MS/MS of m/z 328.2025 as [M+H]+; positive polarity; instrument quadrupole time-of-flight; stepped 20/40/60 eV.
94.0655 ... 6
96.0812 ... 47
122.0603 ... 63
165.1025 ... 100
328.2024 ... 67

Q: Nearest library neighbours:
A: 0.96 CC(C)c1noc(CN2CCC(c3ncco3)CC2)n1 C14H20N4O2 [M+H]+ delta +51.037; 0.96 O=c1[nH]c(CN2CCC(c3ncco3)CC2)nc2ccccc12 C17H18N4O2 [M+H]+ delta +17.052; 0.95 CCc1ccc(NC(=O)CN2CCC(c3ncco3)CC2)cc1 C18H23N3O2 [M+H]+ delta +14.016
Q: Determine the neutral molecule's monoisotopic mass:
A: 327.1947
Q: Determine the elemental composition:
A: C19H25N3O2
Q: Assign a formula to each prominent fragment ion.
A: 165.1025 C9H13N2O+; 122.0603 C7H8NO+; 96.0812 C6H10N+; 94.0655 C6H8N+
Q: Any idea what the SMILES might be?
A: CC(C)c1ccccc1NC(=O)CN1CCC(c2ncco2)CC1
